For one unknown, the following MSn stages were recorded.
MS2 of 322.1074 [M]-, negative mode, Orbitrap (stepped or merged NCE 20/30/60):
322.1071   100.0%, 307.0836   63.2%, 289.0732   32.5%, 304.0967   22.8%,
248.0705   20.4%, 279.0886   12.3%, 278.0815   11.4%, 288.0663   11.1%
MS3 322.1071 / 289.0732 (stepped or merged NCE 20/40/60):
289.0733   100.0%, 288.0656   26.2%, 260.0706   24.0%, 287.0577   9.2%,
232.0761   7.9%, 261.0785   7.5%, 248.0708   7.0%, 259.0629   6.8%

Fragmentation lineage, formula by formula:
C19H16NO4-, minus CH5O gives C18H11NO3-
Question: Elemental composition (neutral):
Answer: C19H16NO4+
Question: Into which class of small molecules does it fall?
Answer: Alkaloids and derivatives > Protoberberine alkaloids and derivatives
Question: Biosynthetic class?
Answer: Alkaloids; Tyrosine alkaloids; Protoberberine alkaloids
Question: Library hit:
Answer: Groenlandicine
Question: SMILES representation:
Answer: COc1cc2c(cc1O)CC[n+]1cc3c4c(ccc3cc1-2)OCO4
